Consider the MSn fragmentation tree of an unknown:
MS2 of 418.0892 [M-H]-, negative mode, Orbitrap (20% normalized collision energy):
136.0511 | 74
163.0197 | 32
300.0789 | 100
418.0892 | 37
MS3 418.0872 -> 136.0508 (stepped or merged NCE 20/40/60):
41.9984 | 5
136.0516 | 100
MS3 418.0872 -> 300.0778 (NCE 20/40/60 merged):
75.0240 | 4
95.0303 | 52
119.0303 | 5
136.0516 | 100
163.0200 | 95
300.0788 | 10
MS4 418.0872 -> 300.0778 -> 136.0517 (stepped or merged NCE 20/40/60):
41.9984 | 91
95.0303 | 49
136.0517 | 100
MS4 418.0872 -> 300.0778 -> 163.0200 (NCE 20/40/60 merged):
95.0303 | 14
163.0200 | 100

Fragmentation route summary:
C19H17FN3O5S- -(C13H11FO4S)-> C6H6N3O-
{"formula": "C19H18FN3O5S", "smiles": "c1(C(=O)Nc2c(C)nn(C3CCS(=O)(=O)C3)c2C)cc(=O)c2ccc(F)cc2o1"}
